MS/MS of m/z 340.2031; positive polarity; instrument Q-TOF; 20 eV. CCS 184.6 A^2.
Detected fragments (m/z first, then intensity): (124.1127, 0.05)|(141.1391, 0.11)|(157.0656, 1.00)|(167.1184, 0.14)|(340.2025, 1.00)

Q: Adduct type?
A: [M+H]+
Q: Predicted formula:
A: C20H25N3O2
Q: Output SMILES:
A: O=C(NC1CCN(C2CC2)CC1)NC(c1ccccc1)c1ccco1
Q: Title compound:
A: 1-(1-cyclopropylpiperidin-4-yl)-3-[(furan-2-yl)(phenyl)methyl]urea
